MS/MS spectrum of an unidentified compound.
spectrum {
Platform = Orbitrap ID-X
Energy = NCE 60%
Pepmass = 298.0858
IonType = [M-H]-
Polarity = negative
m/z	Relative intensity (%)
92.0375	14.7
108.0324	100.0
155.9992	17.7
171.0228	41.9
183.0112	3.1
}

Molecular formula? C12H17N3O4S
Identified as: 3-(6-methanesulfonylpyridin-3-yl)-1-(oxan-4-yl)urea
Structure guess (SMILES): CS(=O)(=O)c1ccc(NC(=O)NC2CCOCC2)cn1
